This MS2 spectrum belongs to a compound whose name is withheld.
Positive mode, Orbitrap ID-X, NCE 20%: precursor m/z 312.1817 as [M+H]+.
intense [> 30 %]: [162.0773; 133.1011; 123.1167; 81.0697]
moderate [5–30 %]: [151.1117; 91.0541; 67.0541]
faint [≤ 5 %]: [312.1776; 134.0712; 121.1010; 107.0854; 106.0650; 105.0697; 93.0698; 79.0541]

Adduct [M+H]+ -> M = 312.1817 - 1.0073 = 311.1744 Da
Mass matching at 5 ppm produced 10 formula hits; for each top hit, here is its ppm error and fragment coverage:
C17H21N5O -0.6 ppm, 100%
C16H25NO5 +3.7 ppm, 75%
C14H22FN5O2 -4.3 ppm, 100%
Candidate C17H21N5O preferred (-0.6 ppm, RDBE 10); candidates such as C14H22FN5O2 achieve the same coverage only with more heteroatom kinds.
Peak-by-peak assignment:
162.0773 C7H8N5+, loss of C10H14O
133.1011 C10H13+, loss of C7H9N5O
123.1167 C9H15+, loss of C8H7N5O
81.0697 C6H9+, loss of C11H13N5O
67.0541 C5H7+, loss of C12H15N5O
Fragments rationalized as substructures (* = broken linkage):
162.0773 *Nc1ccccc1-c1nn[nH]n1
123.1167 *C1CCC(C2CC2)CC1
Compound: O=C(Nc1ccccc1-c1nn[nH]n1)C1CCC(C2CC2)CC1; Formula: C17H21N5O
Remember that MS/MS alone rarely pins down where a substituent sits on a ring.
